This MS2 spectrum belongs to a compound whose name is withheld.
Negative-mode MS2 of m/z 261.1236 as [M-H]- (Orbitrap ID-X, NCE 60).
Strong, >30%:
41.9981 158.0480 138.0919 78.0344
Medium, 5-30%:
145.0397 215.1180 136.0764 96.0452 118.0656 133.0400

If [M-H]- is correct, the neutral compound is 261.1236 + 1.0073 = 262.1309 Da.
My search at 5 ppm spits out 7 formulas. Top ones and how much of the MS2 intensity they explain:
C8H19N6O2P +0.6 ppm, 81%
C7H15FN8O2 +2.6 ppm, 88%
C14H18N2O3 -3.3 ppm, 100%
Looks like C14H18N2O3 is the answer: fragments fit, -3.3 ppm, RDBE 7.
Candidate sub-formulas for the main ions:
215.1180 C13H15N2O-, loss of formic acid (or H2O + CO) (CH2O2)
158.0480 C9H6N2O-, loss of C5H11O2
145.0397 C8H5N2O-, loss of C6H12O2
138.0919 C8H12NO-, loss of C6H5NO2
136.0764 C8H10NO-, loss of C6H7NO2
78.0344 C5H4N-, loss of C9H13NO3
41.9981 CNO-, loss of C13H17NO2; cyanate
Structural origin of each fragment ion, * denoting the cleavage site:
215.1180 *CCC1CCCN(C(=O)c2cccnc2)C1
78.0344 *c1cccnc1
Record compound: 3-[1-(pyridine-3-carbonyl)piperidin-3-yl]propanoic acid [C14H18N2O3] n1cccc(C(=O)N2CCCC(CCC(=O)O)C2)c1
